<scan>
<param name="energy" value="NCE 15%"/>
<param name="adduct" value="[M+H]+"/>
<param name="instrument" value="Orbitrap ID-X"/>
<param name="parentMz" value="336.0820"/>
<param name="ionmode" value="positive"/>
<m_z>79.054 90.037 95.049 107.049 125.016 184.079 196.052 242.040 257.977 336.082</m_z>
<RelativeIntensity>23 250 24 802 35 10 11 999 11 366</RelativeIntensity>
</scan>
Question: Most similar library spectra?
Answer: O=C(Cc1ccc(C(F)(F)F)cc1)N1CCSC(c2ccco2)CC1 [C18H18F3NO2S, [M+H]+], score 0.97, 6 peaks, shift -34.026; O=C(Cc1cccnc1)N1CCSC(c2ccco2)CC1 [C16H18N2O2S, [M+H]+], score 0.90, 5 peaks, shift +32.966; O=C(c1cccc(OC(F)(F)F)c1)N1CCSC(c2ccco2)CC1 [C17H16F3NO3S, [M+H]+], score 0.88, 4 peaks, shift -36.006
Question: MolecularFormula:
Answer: C17H18ClNO2S
Question: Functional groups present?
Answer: amide, thioether, benzene ring, furan, aryl chloride
Question: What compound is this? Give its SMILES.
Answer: O=C(Cc1ccccc1Cl)N1CCSC(c2ccco2)CC1
